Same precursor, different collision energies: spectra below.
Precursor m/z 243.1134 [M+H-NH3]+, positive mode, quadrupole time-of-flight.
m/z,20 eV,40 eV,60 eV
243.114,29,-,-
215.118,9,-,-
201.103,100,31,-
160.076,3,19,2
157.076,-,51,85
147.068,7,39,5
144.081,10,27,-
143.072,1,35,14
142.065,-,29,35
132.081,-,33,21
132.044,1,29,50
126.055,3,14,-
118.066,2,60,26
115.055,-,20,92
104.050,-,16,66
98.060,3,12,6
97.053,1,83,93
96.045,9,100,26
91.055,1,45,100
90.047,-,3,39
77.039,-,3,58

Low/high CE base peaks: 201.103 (C12H13N2O+) / 91.055 (C7H7+).
List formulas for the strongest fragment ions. 201.103 C12H13N2O+, 160.076 C10H10NO+, 157.076 C10H9N2+, 147.068 C9H9NO+, 144.081 C10H10N+, 143.072 C10H9N+, 142.065 C10H8N+, 132.081 C9H10N+. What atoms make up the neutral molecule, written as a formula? C14H17N3O2. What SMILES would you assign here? Cc1cc(CN(C)C(=O)C(N)c2ccccc2)no1.
